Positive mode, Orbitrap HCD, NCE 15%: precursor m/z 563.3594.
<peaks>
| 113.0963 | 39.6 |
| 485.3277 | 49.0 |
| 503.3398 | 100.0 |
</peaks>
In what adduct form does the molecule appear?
[M+H]+
Candidate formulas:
C27H52Cl2N6O2 (-1.3 ppm), C32H50O8 (+2.8 ppm), C26H51FN6O2S2 (+4.0 ppm), C23H47ClF4N8O (+4.2 ppm); 90 CHNOPSFCl formulas within 5 ppm
Provide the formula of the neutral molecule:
C32H50O8
Superclass/class:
Cucurbitacins
Which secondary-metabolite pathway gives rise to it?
Terpenoids / Triterpenoids / Cucurbitane triterpenoids
Identify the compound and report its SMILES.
CC(=O)OC(C)(C)CCC(=O)C(C)(O)C1C(O)CC2(C)C3CC=C4C(CC(O)C(O)C4(C)C)C3(C)C(=O)CC12C
Q: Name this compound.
Cucurbitacin IIa
